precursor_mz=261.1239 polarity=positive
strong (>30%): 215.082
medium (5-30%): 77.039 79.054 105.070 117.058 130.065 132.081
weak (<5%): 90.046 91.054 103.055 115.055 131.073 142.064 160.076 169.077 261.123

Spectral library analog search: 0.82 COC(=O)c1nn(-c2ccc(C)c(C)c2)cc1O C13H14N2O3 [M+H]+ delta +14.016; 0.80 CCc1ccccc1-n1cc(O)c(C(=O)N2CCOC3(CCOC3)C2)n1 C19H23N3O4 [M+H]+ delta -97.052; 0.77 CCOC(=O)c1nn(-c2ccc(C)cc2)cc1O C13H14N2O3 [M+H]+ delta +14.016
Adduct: [M+H]+
What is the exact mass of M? 260.1161
Formula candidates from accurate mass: C9H19F3N2OS (-1.5 ppm), C14H16N2O3 (+2.0 ppm), C12H13FN6 (-7.5 ppm); 18 CHNOPSFCl formulas within 10 ppm
What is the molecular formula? C14H16N2O3
Name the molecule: ethyl 1-(2,4-dimethylphenyl)-4-hydroxy-1H-pyrazole-3-carboxylate
Which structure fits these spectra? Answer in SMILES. CCOC(=O)c1nn(-c2ccc(C)cc2C)cc1O
Which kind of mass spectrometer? Bruker timsTOF Pro 2
CE: stepped 20/40/60 eV
CCS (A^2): 160.7
